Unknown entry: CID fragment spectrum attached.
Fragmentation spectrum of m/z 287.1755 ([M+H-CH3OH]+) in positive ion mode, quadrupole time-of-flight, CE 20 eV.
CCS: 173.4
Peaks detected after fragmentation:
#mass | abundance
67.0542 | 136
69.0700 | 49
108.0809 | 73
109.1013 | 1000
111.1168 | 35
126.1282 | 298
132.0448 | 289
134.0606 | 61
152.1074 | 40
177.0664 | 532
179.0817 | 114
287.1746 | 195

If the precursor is [M+H-CH3OH]+, then M = 287.1755 + 31.0189 = 318.1944 Da.
Candidates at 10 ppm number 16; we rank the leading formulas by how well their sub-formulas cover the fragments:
C18H26N2O3 +0.3 ppm, 100%
C13H27ClN6O +3.0 ppm, 98%
C11H26N8OS -1.9 ppm, 85%
C12H27N6O2P +3.5 ppm, 69%
C11H23FN8O2 +5.1 ppm, 69%
Chosen: C18H26N2O3. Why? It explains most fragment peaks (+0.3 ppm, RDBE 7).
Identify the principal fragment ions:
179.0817 C9H11N2O2+, loss of C8H12
177.0664 C9H9N2O2+, loss of C8H14
134.0606 C8H8NO+, loss of C9H15NO
132.0448 C8H6NO+, loss of C9H17NO
126.1282 C8H16N+, loss of C9H7NO2
109.1013 C8H13+, loss of C9H10N2O2
108.0809 C7H10N+, loss of C10H13NO2
69.0700 C5H9+, loss of C12H14N2O2
67.0542 C5H7+, loss of C12H16N2O2
Which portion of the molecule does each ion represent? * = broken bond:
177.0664 *Cc1cccc(NC(=O)C(=O)N*)c1
134.0606 *Nc1cccc(COC)c1
132.0448 *Cc1cccc(NC(*)=O)c1
126.1282 *NC1CCCC(CC)C1
The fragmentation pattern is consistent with CCC1CCCC(NC(=O)C(=O)Nc2cccc(COC)c2)C1, formula C18H26N2O3.
